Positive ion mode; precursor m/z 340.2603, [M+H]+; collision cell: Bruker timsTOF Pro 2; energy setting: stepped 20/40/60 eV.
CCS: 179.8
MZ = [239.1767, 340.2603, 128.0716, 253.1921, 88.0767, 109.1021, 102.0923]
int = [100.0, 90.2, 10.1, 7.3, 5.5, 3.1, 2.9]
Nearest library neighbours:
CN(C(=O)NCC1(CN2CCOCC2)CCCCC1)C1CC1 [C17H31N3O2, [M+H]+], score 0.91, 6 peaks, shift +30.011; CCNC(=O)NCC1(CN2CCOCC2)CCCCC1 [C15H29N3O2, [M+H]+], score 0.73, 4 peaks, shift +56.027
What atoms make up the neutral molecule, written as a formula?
C18H33N3O3
Assigned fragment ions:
253.1921 C14H25N2O2+, 239.1767 C13H23N2O2+, 128.0716 C6H10NO2+, 109.1021 C8H13+, 88.0767 C4H10NO+
Neutral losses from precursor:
C4H9NO (morpholine) to 253.1921
What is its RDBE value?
4
Elucidated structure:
O=C(NCC1(CN2CCOCC2)CCCCC1)N1CCCOCC1
Best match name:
N-({1-[(morpholin-4-yl)methyl]cyclohexyl}methyl)-1,4-oxazepane-4-carboxamide
